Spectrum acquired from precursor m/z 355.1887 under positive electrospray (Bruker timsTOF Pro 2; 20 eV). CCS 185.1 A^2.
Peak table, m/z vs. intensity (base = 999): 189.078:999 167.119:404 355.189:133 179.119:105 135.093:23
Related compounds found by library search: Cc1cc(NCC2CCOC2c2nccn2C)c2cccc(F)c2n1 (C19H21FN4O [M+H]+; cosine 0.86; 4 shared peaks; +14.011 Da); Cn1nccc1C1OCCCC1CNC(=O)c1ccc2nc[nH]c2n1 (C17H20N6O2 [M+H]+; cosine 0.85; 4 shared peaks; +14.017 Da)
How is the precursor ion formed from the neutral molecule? [M+H]+
Neutral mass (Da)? 354.1804
Best-fit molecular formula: C18H22N6O2
What's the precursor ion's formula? C18H23N6O2+
Unsaturation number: 11
Functional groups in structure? pyridine; pyrazole
Translate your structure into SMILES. Cc1noc(-c2cccnc2NCC2CCCOC2c2cnn(C)c2)n1
Compound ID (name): 3-(3-methyl-1,2,4-oxadiazol-5-yl)-N-{[(2R,3S)-2-(1-methyl-1H-pyrazol-4-yl)oxan-3-yl]methyl}pyridin-2-amine
